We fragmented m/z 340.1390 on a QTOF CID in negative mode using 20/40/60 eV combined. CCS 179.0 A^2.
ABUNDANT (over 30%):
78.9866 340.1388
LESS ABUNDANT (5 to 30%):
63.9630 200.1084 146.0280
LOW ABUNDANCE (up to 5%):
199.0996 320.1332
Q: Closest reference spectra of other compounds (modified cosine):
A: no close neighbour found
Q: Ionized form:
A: [M-H]-
Q: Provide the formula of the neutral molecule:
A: C17H24FNO3S
Q: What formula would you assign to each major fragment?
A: 200.1084 C13H14NO-, 78.9866 CH3O2S-, 63.9630 O2S-
Q: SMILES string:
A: CC(CS(C)(=O)=O)C(=O)NC(c1ccccc1F)C1CCCC1
